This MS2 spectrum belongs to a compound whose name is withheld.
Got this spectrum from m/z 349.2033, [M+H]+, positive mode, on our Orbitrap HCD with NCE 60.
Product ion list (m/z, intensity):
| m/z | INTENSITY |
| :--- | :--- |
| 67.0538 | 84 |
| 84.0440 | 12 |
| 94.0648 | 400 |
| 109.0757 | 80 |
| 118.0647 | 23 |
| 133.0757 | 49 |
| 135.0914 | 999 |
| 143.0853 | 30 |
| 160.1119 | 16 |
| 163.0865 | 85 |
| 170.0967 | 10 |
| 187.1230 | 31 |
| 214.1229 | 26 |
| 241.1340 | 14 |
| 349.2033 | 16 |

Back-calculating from [M+H]+, 349.2033 - 1.0073 yields a neutral mass of 348.1960 Da.
18 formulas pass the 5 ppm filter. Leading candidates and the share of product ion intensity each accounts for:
C18H25FN4O2 -0.4 ppm, 100%
C19H29N2O2P -1.8 ppm, 100%
C21H24N4O +2.9 ppm, 100%
Equal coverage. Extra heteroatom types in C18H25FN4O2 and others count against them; C21H24N4O stands (+2.9 ppm, RDBE 12).
Candidate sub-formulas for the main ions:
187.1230 C12H15N2+, loss of C9H10N2O
163.0865 C9H11N2O+, loss of C12H14N2
135.0914 C8H11N2+, loss of C13H14N2O
133.0757 C8H9N2+, loss of C13H16N2O
109.0757 C6H9N2+, loss of C15H16N2O
94.0648 C6H8N+, loss of C15H17N3O
67.0538 C5H7+, loss of C16H18N4O
ID: Cc1nc2c([nH]1)CC(C(=O)N1CCC(C#N)(c3ccccc3)CC1)CC2  FORMULA: C21H24N4O
